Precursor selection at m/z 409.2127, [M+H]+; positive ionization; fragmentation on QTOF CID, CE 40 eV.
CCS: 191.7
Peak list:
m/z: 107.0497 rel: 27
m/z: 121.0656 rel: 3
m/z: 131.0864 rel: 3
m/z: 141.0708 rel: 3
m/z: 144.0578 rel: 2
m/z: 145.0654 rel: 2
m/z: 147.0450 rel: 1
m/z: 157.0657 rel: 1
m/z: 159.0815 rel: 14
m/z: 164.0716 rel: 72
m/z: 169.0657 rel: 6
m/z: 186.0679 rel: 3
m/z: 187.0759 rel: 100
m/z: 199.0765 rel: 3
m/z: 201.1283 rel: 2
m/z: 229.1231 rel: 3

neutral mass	408.2049
precursor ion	C24H29N2O4+
fragments	187.0759 C12H11O2+, 164.0716 C9H10NO2+, 107.0497 C7H7O+
formula	C24H28N2O4
rdbe	12
groups	amide; benzene ring
smiles	CC(C)c1ccc2c(c1)C1(CCO2)CC1C(=O)NCc1cccc(OCC(N)=O)c1
